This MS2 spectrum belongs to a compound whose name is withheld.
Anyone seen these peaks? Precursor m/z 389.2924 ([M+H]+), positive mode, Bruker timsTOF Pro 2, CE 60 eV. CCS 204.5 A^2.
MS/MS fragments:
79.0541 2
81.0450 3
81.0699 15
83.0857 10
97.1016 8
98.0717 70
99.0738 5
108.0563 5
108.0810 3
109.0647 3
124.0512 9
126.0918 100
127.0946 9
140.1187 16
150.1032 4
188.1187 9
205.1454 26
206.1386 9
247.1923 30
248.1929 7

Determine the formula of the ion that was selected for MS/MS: C22H37N4O2+. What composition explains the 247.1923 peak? C14H23N4+. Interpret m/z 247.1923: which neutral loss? C8H14O2. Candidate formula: C22H36N4O2. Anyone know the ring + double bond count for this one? 7. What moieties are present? amide; pyrazole. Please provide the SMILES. Cc1cc(NC(=O)C2CCC(NC(=O)CC3CCCCC3)CC2)nn1C(C)C. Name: 4-(2-cyclohexylacetamido)-N-[5-methyl-1-(propan-2-yl)-1H-pyrazol-3-yl]cyclohexane-1-carboxamide.
